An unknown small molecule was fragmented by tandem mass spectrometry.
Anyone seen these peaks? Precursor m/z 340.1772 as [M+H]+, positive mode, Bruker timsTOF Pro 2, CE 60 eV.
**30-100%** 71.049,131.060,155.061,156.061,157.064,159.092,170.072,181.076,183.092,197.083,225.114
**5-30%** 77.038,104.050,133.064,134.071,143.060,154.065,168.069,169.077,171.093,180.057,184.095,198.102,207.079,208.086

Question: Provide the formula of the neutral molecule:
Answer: C18H21N5O2
Question: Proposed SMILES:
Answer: N#Cc1c(CCCNC(=O)C2CCCO2)nn(-c2ccccc2)c1N
